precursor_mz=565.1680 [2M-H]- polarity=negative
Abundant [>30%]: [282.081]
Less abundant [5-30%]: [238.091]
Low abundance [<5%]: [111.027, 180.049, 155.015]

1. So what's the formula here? C13H17NO4S
2. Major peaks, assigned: 282.081 C13H16NO4S-, 238.091 C12H16NO2S-
3. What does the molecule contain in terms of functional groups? carboxylic acid, amide, morpholine, thiophene
4. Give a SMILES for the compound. Cc1scc(C(=O)N2CCOCC2CC(=O)O)c1C
5. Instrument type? Bruker timsTOF Pro 2
6. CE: stepped 20/40/60 eV
7. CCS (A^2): 226.5
